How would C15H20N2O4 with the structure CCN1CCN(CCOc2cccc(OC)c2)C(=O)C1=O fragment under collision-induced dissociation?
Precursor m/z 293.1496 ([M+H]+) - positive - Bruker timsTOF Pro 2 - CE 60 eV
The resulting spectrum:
{"peaks": [[68.0500,34,"C4H6N+"],[69.0451,31,"C3H5N2+"],[70.0290,18,"C3H4NO+"],[70.0655,100,"C4H8N+"],[71.0609,15,"C3H7N2+"],[77.0394,15,"C6H5+"],[84.0691,9,"C4H8N2+"],[92.0258,9,"C6H4O+"],[96.0807,20,"C6H10N+"],[99.0555,8,"C4H7N2O+"],[100.0762,11,"C5H10NO+"],[113.0716,32,"C5H9N2O+"],[113.1077,26,"C6H13N2+"],[141.0665,49,"C6H9N2O2+"],[141.1026,37,"C7H13N2O+"],[169.0983,48,"C8H13N2O2+"]]}
CCS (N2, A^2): 163.5
